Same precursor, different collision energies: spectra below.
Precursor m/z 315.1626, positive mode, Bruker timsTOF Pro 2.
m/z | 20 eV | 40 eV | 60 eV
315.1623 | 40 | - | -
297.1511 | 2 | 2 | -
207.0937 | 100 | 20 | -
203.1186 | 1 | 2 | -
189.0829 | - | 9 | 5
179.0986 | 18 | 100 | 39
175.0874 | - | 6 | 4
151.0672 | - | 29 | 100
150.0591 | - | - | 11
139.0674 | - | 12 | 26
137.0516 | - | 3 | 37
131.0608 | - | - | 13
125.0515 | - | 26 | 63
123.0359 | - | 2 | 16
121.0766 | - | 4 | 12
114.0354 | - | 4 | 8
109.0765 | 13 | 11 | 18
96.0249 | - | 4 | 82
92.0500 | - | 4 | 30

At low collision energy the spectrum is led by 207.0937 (C11H12FN2O+); at high energy, 151.0672 (C8H8FN2+) takes over.
{"adduct": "[M+H]+", "fragments": "207.0937 C11H12FN2O+, 179.0986 C10H12FN2+, 151.0672 C8H8FN2+, 150.0591 C8H7FN2+, 139.0674 C7H8FN2+, 137.0516 C7H6FN2+, 131.0608 C8H7N2+, 125.0515 C6H6FN2+", "formula": "C17H19FN4O", "smiles": "Cc1ccc(NC(=O)C2CCCN(c3ccc(F)cn3)C2)nc1"}
